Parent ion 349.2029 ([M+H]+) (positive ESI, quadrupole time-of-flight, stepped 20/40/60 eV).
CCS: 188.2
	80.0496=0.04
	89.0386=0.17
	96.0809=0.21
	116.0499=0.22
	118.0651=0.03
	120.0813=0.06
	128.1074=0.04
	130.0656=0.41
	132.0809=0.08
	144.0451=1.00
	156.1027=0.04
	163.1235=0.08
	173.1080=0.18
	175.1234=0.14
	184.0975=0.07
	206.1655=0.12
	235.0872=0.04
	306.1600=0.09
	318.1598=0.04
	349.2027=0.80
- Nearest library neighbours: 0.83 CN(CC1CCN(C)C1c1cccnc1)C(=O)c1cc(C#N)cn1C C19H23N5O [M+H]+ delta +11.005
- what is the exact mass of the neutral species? 348.1950
- What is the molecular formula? C21H24N4O
- Major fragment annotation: 144.0451 C9H6NO+; 130.0656 C9H8N+; 116.0499 C8H6N+
- Loss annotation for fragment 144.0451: C12H19N3
- Top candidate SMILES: CN(CC1CCN(C)C1c1cccnc1)C(=O)c1cc2ccccc2[nH]1
